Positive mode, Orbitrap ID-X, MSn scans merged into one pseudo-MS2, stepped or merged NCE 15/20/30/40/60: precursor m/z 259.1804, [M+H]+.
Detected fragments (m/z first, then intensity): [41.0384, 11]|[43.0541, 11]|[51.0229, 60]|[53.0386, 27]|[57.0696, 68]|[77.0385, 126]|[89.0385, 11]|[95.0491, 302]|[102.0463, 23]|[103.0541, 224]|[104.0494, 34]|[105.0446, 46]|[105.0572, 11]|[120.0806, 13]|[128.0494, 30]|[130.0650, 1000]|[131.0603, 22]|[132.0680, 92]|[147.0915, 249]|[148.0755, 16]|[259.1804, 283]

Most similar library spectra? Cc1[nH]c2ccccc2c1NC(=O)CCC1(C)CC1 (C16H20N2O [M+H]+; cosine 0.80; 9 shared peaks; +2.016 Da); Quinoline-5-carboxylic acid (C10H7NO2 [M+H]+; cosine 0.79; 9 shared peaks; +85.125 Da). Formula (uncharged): C16H22N2O. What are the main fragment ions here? 147.0915 C9H11N2+; 132.0680 C8H8N2+; 130.0650 C9H8N+; 95.0491 C6H7O+; 77.0385 C6H5+. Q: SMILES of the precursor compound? Cc1[nH]c2ccccc2c1NC(=O)CCC(C)(C)C.
